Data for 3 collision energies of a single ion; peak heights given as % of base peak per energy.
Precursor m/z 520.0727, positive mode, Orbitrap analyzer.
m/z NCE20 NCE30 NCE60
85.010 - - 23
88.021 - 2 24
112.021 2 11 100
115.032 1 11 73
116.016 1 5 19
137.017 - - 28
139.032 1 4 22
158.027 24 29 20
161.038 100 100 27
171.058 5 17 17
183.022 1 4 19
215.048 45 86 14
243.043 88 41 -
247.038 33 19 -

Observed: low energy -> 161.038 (C5H9N2O2S+) base peak; high energy -> 112.021 (C5H6NS+) base peak.
Q: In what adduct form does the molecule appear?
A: [M+H]+
Q: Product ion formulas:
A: 247.038 C8H11N2O5S+, 243.043 C9H11N2O4S+, 215.048 C8H11N2O3S+, 183.022 C7H7N2O2S+, 161.038 C5H9N2O2S+, 158.027 C6H8NO2S+, 139.032 C6H7N2S+, 137.017 C6H5N2S+
Q: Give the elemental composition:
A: C16H21N7O7S3
Q: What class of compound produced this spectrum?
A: Organoheterocyclic compounds > Lactams > Beta lactams
Q: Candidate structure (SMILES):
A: COC1(NC(=O)CSCC(N)C(=O)O)C(=O)N2C(C(=O)O)=C(CSc3nnnn3C)CSC21
Q: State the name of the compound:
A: Cefminox
